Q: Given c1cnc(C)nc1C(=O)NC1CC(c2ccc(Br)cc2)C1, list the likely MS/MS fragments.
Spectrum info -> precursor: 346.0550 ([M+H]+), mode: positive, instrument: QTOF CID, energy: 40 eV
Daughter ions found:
<pre>
94.0528	3
95.0608	9
109.0764	100
130.0780	4
136.0872	61
138.0666	2
</pre>
Ion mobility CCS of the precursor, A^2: 191.1
